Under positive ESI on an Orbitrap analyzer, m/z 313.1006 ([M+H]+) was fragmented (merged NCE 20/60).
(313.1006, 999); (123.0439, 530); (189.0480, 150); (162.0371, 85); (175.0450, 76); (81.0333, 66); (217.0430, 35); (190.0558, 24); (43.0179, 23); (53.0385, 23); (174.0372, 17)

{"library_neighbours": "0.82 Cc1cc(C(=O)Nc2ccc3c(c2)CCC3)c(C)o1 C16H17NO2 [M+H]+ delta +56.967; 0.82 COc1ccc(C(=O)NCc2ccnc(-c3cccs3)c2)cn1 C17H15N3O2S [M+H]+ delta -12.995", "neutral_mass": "312.0932", "formula": "C17H16N2O2S", "smiles": "Cc1oc(C)cc1C(=O)NCc1ccnc(-c2ccsc2)c1"}
